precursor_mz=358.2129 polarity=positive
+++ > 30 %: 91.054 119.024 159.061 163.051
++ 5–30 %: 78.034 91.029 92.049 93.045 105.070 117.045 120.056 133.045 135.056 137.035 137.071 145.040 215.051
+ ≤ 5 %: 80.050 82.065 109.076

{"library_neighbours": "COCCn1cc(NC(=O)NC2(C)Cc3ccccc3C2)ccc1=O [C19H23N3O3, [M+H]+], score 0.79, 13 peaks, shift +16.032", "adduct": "[M+H]+", "formula": "C20H27N3O3", "fragments": "163.051 C8H7N2O2+; 135.056 C7H7N2O+; 119.024 C6H3N2O+; 93.045 C5H5N2+; 91.054 C7H7+", "smiles": "COCCn1cc(NC(=O)NC(CC(C)C)c2ccccc2)ccc1=O", "instrument": "Bruker timsTOF Pro 2", "collision_energy": "60 eV", "ccs": "195.3"}
